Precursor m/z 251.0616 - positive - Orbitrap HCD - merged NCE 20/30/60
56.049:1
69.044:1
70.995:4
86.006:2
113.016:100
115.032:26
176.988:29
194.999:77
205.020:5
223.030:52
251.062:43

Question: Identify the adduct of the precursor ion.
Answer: [M+H]+
Question: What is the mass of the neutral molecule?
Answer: 250.0541
Question: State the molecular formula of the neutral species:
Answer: C8H15N2O3PS
Question: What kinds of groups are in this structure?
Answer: thiazole
Question: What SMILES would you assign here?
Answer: CCOP(=O)(Cc1csc(N)n1)OCC
